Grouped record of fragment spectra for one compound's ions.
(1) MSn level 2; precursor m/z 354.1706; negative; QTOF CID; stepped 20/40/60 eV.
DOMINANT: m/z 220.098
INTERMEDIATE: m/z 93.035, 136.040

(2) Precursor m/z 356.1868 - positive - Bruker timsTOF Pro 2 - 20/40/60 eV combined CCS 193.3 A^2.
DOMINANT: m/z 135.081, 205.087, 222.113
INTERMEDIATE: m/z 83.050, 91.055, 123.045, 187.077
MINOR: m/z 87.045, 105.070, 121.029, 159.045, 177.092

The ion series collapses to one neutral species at 355.1779 from 354.1706 as [M-H]-; 355.1795 from 356.1868 as [M+H]+.
{"formula": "C21H25NO4", "fragments": "from the [M+H]+ precursor, 222.113 C12H16NO3+; 205.087 C12H13O3+; 187.077 C12H11O2+; 135.081 C9H11O+; 83.050 C5H7O+", "smiles": "Cc1cc(CNC(=O)c2ccccc2OCC2CCCO2)cc(C)c1O"}
